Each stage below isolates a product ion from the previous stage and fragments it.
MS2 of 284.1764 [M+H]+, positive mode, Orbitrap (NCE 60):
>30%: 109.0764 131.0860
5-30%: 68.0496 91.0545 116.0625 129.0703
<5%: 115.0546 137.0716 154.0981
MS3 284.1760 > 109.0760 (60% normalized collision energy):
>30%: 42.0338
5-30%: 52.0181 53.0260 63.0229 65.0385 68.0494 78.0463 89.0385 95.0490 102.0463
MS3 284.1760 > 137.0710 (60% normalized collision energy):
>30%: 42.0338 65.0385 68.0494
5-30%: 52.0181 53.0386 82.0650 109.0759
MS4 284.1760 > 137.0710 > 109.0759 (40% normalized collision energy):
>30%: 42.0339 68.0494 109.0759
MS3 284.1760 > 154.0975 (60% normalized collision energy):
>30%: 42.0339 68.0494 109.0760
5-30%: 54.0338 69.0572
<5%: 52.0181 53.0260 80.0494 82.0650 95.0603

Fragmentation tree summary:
C17H22N3O+ -(C11H13NO)-> C6H9N2+
C17H22N3O+ -(C10H13N)-> C7H9N2O+ -(CO)-> C6H9N2+
C17H22N3O+ -(C10H10)-> C7H12N3O+
- Empirical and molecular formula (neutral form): C17H21N3O
- SMILES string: n1[nH]c(C)c(CC(=O)NC2CCc3cc(C)ccc32)c1C
